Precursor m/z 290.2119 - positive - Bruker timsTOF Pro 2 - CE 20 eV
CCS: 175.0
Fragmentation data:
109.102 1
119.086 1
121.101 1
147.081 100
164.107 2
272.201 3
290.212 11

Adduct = [M+H]+
Neutral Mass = 289.2042
Formula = C18H27NO2
Fragments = 147.081 C10H11O+
Rdbe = 6
Groups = amide; alcohol; benzene ring
Smiles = Cc1cc(C)c(C(=O)NCC2CCCC(CO)C2)c(C)c1
Name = N-{[(1S,3R)-3-(hydroxymethyl)cyclohexyl]methyl}-2,4,6-trimethylbenzamide
